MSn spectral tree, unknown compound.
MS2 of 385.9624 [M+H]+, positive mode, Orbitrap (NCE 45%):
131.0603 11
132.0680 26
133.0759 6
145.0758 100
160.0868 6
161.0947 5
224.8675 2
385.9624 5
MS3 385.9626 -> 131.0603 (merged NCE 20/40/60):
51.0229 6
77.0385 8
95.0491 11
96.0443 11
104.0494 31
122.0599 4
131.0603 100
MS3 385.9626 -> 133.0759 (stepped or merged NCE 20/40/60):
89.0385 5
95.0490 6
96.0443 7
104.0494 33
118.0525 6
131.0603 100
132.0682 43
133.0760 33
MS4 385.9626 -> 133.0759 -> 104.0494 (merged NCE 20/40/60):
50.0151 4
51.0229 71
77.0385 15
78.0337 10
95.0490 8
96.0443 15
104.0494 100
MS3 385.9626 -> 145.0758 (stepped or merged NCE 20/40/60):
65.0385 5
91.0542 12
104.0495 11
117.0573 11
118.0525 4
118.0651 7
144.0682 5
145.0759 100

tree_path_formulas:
C13H13BrN3O2S2+ -(C5H6BrNO2S2)-> C8H7N2+
C13H13BrN3O2S2+ -(C5H4BrNO2S2)-> C8H9N2+ -(CH3N)-> C7H6N+
C13H13BrN3O2S2+ -(C4H4BrNO2S2)-> C9H9N2+
Formula: C13H12BrN3O2S2
Smiles: O=S(=O)(NCCc1c[nH]c2ncccc12)c1ccc(Br)s1
Name: 5-BROMO-N-(2-{1H-PYRROLO[2,3-B]PYRIDIN-3-YL}ETHYL)THIOPHENE-2-SULFONAMIDE
